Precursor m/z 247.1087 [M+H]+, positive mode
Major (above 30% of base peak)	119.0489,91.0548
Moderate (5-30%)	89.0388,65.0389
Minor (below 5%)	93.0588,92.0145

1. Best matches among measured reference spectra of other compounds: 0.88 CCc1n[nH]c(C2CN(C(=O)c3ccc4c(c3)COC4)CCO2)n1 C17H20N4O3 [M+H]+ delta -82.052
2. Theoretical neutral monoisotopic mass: 246.1004
3. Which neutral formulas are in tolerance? C13H14N2O3 (+4.0 ppm), C9H18F3O2P (+7.2 ppm), C8H14F4N2O2 (+9.3 ppm); 16 CHNOPSFCl formulas within 10 ppm
4. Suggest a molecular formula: C13H14N2O3
5. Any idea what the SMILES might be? Cc1cccc(C(=O)NC2CCC(=O)NC2=O)c1
6. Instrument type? Bruker timsTOF Pro 2
7. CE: 40 eV
8. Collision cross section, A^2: 154.9
